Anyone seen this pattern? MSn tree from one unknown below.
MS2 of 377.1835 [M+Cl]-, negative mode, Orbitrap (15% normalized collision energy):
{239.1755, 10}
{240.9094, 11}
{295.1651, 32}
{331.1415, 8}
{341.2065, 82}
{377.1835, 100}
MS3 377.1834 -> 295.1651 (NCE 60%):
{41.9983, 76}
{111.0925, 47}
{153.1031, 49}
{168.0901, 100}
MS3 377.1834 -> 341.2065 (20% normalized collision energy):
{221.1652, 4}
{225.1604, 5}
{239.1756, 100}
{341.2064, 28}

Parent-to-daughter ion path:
C17H30ClN2O5- -(C2H7ClO)-> C15H23N2O4-
C17H30ClN2O5- -(ClH)-> C17H29N2O5-
Determine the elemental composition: C17H30N2O5. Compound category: Epoxides / Oxirane carboxylic acids and derivatives. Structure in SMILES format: CCOC(=O)C1OC1C(=O)NC(CC(C)C)C(=O)NCCC(C)C. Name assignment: Aloxistatin.
